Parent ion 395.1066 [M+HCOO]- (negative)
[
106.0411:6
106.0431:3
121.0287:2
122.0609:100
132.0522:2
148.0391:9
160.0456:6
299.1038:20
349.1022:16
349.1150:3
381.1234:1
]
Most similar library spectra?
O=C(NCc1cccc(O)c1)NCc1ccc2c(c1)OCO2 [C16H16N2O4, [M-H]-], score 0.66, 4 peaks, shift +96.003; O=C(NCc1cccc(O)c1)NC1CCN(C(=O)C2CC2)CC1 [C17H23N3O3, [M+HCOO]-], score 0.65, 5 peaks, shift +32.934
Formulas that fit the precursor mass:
C17H16F2N2O4 (+1.7 ppm), C14H23ClF4OS (-2.9 ppm), C15H21F2O5P (-3.1 ppm), C7H15ClF4N10 (-6.2 ppm); 107 CHNOPSFCl formulas within 10 ppm
Empirical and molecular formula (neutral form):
C17H16F2N2O4
The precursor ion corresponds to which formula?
C18H17F2N2O6-
Peak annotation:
349.1022 C17H15F2N2O4-; 299.1038 C16H15N2O4-; 148.0391 C8H6NO2-; 122.0609 C7H8NO-; 106.0411 C7H6O-
What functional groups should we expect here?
urea; benzene ring
SMILES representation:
O=C(NCc1ccc2c(c1)OCO2)NCc1ccccc1OC(F)F
Instrument:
Bruker timsTOF Pro 2
Which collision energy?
stepped 20/40/60 eV
CCS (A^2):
187.1
